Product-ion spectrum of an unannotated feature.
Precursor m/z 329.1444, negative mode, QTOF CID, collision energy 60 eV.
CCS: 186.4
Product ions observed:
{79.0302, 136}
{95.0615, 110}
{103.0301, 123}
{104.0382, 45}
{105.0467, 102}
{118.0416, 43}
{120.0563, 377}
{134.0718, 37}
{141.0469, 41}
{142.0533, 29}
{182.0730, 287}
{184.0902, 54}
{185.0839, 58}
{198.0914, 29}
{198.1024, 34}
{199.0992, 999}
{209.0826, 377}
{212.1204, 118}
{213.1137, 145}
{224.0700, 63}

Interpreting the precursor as [M-H]- gives M = 329.1444 + 1.0073, i.e. 330.1517 Da.
We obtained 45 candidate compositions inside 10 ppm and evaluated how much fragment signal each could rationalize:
C17H22N4OS +0.7 ppm, 100%
C19H23ClN2O +5.4 ppm, 99%
C18H23N2O2P +5.9 ppm, 99%
C17H19FN4O2 +7.5 ppm, 100%
Fragments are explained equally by C17H22N4OS and C17H19FN4O2; identified formula C17H22N4OS (+0.7 ppm, RDBE 9).
Here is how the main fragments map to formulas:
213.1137 C12H13N4-, loss of C5H8OS
209.0826 C12H9N4-, loss of C5H12OS
199.0992 C11H11N4-, loss of C6H10OS
182.0730 C11H8N3-, loss of C6H13NOS
120.0563 C6H6N3-, loss of C11H15NOS
Taken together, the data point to 4-({[5,6-dimethyl-2-(pyridin-2-yl)pyrimidin-4-yl]amino}methyl)thian-4-ol (C17H22N4OS; Cc1nc(-c2ccccn2)nc(NCC2(O)CCSCC2)c1C).
